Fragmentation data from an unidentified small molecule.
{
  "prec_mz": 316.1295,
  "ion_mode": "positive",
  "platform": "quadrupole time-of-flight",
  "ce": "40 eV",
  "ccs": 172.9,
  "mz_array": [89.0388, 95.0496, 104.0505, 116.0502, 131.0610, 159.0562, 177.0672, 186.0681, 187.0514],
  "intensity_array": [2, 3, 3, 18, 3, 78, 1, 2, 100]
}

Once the [M+H]+ adduct is accounted for, M = 316.1295 - 1.0073 = 315.1222 Da.
Entry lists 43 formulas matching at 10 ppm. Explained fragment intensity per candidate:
C16H17N3O4 +1.0 ppm, 100%
C9H17N9O2S -1.2 ppm, 100%
C12H21F3NO3P +3.5 ppm, 88%
C9H14FN9O3 +5.9 ppm, 100%
C14H14FN7O -6.9 ppm, 99%
Parsimony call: C16H17N3O4 (+1.0 ppm, RDBE 10) beats C9H17N9O2S, which covers the fragments equally but needs more heteroatom kinds.
Subformula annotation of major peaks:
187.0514 C10H7N2O2+, loss of C6H11NO2
159.0562 C9H7N2O+, loss of C7H11NO3
95.0496 C6H7O+, loss of C10H11N3O3
Annotation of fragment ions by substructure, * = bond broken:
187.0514 *C(=O)c1cccc(-n2cc[nH]c2=O)c1
159.0562 *c1cccc(-n2cc[nH]c2=O)c1
95.0496 *C(=O)CC1(*)CCC1
The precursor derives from 2-{1-[3-(2-oxo-2,3-dihydro-1H-imidazol-1-yl)benzamido]cyclobutyl}acetic acid (C16H17N3O4), SMILES O=C(O)CC1(NC(=O)c2cccc(-n3cc[nH]c3=O)c2)CCC1.
